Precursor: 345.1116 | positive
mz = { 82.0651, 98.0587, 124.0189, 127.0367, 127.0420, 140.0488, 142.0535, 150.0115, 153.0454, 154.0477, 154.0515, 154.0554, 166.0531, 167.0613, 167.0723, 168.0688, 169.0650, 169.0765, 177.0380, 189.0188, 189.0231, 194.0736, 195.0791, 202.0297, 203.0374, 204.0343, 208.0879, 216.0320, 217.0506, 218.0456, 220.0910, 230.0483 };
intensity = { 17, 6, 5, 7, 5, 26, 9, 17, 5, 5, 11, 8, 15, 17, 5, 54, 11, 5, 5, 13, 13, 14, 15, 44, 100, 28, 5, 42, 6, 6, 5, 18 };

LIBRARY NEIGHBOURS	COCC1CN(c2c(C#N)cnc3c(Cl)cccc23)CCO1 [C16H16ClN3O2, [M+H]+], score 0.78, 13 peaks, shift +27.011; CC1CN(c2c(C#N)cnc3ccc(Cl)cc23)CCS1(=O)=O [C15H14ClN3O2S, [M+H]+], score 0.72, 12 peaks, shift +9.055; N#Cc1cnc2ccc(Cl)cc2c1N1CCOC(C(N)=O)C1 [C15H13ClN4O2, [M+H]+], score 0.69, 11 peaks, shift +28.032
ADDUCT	[M+H]+
NEUTRAL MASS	344.1040
FORMULA	C17H17ClN4O2
FRAGMENTS	216.0320 C11H7ClN3+; 203.0374 C11H8ClN2+; 168.0688 C11H8N2+
NAME	6-chloro-4-[4-(2-methoxyacetyl)piperazin-1-yl]quinoline-3-carbonitrile
SMILES	COCC(=O)N1CCN(c2c(C#N)cnc3ccc(Cl)cc23)CC1
INSTRUMENT	Bruker timsTOF Pro 2
COLLISION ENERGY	60 eV
CCS	182.0
